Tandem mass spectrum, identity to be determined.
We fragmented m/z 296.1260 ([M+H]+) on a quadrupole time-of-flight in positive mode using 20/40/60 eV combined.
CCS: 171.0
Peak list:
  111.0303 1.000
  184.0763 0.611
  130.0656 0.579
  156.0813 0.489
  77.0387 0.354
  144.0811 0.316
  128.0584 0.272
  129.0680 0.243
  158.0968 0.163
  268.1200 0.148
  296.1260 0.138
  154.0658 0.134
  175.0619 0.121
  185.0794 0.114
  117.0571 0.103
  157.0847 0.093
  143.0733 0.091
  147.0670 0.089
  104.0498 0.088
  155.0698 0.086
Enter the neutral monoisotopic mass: 295.1182
What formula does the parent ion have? C14H14N7O+
For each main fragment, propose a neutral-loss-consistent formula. 111.0303 C3H3N4O+; 77.0387 C6H5+
Which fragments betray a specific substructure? 77.0387 = phenyl
Which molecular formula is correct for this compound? C14H13N7O
Which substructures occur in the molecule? amide, benzene ring
Putative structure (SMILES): C1(c2c(C(=O)Nc3nnc[nH]3)nnn2-c2ccccc2)CC1
